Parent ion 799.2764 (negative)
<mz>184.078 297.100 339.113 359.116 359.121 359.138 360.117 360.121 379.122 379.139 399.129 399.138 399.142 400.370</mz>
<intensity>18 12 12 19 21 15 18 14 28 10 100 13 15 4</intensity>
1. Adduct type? [2M-H]-
2. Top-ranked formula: C22H19F3N2O2
3. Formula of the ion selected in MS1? C44H37F6N4O4-
4. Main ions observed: 359.138 C20H18F3N2O-
5. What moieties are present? amide; benzene ring; trifluoromethyl
6. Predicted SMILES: CN(Cc1ccc(C(=O)NCC(F)(F)F)cc1)C(=O)c1ccc2ccccc2c1
7. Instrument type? Bruker timsTOF Pro 2
8. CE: 60 eV
